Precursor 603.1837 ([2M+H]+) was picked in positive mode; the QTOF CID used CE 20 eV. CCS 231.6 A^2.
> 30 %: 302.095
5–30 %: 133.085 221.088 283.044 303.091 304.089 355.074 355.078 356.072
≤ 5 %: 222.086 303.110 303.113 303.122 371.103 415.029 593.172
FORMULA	C15H15N3O2S
